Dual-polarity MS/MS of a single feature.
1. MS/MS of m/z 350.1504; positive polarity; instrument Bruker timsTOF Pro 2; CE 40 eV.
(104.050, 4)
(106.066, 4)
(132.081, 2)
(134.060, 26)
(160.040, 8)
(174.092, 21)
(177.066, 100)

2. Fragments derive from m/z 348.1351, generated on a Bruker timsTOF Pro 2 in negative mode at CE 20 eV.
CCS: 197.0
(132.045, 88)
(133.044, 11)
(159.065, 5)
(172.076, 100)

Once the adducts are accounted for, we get 349.1431 from 350.1504 as [M+H]+, 349.1424 from 348.1351 as [M-H]-.
formula	C20H19N3O3
fragments	from the [M+H]+ precursor, 177.066 C9H9N2O2+, 174.092 C11H12NO+, 160.040 C9H6NO2+, 134.060 C8H8NO+, 104.050 C7H6N+
name	5-methyl-N-[1-(2-oxo-1,2,3,4-tetrahydroquinolin-6-yl)ethyl]furo[3,2-b]pyridine-2-carboxamide
smiles	Cc1ccc2oc(C(=O)NC(C)c3ccc4c(c3)CCC(=O)N4)cc2n1
